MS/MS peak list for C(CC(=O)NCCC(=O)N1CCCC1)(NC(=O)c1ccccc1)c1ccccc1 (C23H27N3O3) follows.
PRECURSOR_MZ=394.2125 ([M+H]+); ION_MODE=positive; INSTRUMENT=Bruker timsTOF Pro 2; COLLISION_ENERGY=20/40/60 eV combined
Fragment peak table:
Peak m/z	relative abundance	ion
143.1189	1000	C7H15N2O+
131.0502	770	C9H7O+
105.0343	752	C7H5O+
126.0923	706	C7H12NO+
169.0982	664	C8H13N2O2+
394.2133	391	C23H28N3O3+
72.0812	343	C4H10N+
273.1602	242	C16H21N2O2+
